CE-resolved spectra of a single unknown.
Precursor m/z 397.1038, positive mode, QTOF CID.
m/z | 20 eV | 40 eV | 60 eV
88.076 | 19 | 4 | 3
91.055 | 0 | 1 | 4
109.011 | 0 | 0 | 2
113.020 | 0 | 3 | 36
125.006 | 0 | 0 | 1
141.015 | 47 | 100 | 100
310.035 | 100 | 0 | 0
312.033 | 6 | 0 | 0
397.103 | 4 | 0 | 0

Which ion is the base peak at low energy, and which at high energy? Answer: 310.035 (C14H10F2NO3S+) and 141.015 (C7H3F2O+), respectively.
ADDUCT: [M+H]+
FRAGMENTS: 310.035 C14H10F2NO3S+, 141.015 C7H3F2O+, 113.020 C6H3F2+, 88.076 C4H10NO+
FORMULA: C18H18F2N2O4S
SMILES: O=C(NCc1ccccc1S(=O)(=O)N1CCOCC1)c1cc(F)ccc1F
